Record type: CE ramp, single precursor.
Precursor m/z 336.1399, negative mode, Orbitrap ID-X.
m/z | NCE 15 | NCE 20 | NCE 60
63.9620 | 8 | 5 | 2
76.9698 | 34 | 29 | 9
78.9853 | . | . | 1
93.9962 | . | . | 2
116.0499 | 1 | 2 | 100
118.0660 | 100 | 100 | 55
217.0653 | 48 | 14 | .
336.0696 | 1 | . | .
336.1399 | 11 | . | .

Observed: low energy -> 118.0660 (C8H8N-) base peak; high energy -> 116.0499 (C8H6N-) base peak.
Precursor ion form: [M-H]-. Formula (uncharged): C16H23N3O3S. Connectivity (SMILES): CS(=O)(=O)NCC1CCCCN1C(=O)N1CCc2ccccc21.
